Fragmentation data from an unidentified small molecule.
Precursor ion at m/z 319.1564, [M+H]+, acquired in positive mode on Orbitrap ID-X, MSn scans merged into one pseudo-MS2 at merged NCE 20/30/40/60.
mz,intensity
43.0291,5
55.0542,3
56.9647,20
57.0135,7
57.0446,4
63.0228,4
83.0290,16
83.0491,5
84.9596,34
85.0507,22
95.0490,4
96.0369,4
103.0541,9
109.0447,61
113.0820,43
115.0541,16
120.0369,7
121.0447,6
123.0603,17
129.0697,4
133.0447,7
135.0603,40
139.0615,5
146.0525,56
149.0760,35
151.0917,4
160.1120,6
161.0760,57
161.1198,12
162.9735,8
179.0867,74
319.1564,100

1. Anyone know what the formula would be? C16H19FN4O2
2. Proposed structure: CCn1cnnc1NC(=O)C1(c2cccc(F)c2)CCOCC1
